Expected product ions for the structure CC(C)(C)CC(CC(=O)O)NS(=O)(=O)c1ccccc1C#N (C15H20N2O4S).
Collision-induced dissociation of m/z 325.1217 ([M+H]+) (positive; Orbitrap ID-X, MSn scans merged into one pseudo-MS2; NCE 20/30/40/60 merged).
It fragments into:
55.0542[476] <C4H7+>;
57.0698[1000] <C4H9+>;
97.1011[543] <C7H13+>;
125.0961[745] <C8H13O+>;
183.0223[287] <C7H7N2O2S+>;
209.0380[239] <C9H9N2O2S+>;
307.1116[702] <C15H19N2O3S+>;
325.1220[152] <C15H21N2O4S+>
